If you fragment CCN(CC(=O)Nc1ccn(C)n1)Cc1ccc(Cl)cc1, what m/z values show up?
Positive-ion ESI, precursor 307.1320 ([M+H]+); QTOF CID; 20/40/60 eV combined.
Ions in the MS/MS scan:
TALL (> 30 %)	125.0158
MEDIUM (5–30 %)	307.1332	222.0803	182.0739	89.0389
SHORT (≤ 5 %)	181.1090	124.0871	110.0716	99.0000	90.0463
Collision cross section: 172.5
